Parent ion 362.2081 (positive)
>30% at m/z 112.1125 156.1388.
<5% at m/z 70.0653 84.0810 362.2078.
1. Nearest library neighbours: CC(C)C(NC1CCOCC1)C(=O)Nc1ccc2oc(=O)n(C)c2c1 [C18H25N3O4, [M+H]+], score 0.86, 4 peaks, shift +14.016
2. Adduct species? [M+H]+
3. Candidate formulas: C19H27N3O4 (+1.8 ppm), C13H29F2N3O6 (-4.5 ppm), C11H28FN5O7 (+9.8 ppm); 37 CHNOPSFCl formulas within 10 ppm
4. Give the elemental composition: C19H27N3O4
5. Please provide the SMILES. COc1ccc(-c2noc(CN3CCCCCC3CCO)n2)c(OC)c1
6. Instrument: Bruker timsTOF Pro 2
7. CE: stepped 20/40/60 eV
8. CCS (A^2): 187.9
